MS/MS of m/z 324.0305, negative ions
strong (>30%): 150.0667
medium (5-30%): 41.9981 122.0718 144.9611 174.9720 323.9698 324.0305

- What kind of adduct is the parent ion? [M-H]-
- Top-ranked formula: C14H13Cl2N3O2
- What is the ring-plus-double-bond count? 9
- Structure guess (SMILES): C(=O)(C(O)c1cc(Cl)cc(Cl)c1)N1CCc2[nH]ncc2C1
- Which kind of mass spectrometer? Orbitrap ID-X
- CE: NCE 20%
